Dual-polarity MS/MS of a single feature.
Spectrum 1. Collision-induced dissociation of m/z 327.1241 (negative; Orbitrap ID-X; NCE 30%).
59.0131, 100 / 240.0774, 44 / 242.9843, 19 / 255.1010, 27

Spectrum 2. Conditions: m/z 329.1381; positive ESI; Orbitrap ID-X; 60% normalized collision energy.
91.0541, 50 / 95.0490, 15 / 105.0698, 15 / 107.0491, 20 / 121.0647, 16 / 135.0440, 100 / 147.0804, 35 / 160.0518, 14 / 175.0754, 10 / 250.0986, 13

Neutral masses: 328.1314 from 327.1241 as [M-H]-, 328.1308 from 329.1381 as [M+H]+.
{"formula": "C19H20O5", "fragments": "from the [M+H]+ precursor, 147.0804 C10H11O+; 135.0440 C8H7O2+; 121.0647 C8H9O+; 107.0491 C7H7O+; 91.0541 C7H7+", "smiles": "C(CCC(=O)O)(C(=O)c1ccccc1OC)c1ccccc1OC"}
